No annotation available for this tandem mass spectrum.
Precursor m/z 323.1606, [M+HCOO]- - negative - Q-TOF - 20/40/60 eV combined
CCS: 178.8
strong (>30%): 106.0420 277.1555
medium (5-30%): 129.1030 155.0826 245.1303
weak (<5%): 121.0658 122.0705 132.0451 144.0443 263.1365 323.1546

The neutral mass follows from [M+HCOO]- as 323.1606 - 44.9982 = 278.1624 Da.
13 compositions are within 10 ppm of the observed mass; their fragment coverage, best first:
C9H23N6O2P +1.4 ppm, 98%
C15H22N2O3 -2.3 ppm, 98%
C8H22N8OS -4.8 ppm, 98%
C13H24F2N2S -1.5 ppm, 85%
Coverage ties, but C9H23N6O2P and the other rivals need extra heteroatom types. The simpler C15H22N2O3 is right (-2.3 ppm; RDBE 6).
Annotated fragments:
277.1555 C15H21N2O3-, loss of formic acid from the adduct (CH2O2)
245.1303 C14H17N2O2-, loss of C2H6O3
155.0826 C7H11N2O2-, loss of C9H12O3
129.1030 C6H13N2O-, loss of C10H10O4
106.0420 C7H6O-, loss of C9H17N2O4
With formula C15H22N2O3, the structure that explains the spectrum is COc1ccccc1CC(=O)NCCNC(=O)C(C)C.
